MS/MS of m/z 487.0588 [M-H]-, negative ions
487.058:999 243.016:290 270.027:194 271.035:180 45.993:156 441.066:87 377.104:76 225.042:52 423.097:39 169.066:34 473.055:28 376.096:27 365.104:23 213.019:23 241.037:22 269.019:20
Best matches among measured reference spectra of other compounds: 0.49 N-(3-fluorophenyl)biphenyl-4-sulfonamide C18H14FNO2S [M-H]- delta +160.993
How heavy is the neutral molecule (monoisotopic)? 488.0678
What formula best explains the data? C25H16N2O7S
Connectivity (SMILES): O=c1c2cc([N+](=O)[O-])ccc2oc2cc(NS(=O)(=O)c3ccc(-c4ccccc4)cc3)cc(O)c12
Library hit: PGAM1-IN-2
Instrument: Orbitrap ID-X, MSn scans merged into one pseudo-MS2
Energy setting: NCE 20/40/60 merged
